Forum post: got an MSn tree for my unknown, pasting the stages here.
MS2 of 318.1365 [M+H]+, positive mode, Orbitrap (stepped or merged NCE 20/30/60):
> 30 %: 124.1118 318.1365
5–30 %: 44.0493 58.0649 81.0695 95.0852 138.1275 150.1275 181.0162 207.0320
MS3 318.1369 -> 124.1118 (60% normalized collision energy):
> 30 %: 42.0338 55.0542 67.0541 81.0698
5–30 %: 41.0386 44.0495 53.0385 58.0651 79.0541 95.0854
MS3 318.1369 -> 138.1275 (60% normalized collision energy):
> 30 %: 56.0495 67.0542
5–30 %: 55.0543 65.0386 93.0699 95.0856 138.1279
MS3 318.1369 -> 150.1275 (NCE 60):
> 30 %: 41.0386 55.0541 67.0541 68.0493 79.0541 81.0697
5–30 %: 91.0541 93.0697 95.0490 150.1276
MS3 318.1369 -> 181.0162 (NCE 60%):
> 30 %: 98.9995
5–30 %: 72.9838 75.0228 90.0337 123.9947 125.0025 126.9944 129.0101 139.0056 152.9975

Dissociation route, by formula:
C17H21ClN3O+ -(C9H7ClN2O)-> C8H14N+
C17H21ClN3O+ -(C8H5ClN2O)-> C9H16N+
C17H21ClN3O+ -(C7H5ClN2O)-> C10H16N+
C17H21ClN3O+ -(C9H15N)-> C8H6ClN2O+
formula	C17H20ClN3O
smiles	Clc1ccc2oc(N3CC(N4CC5CCCC5C4)C3)nc2c1
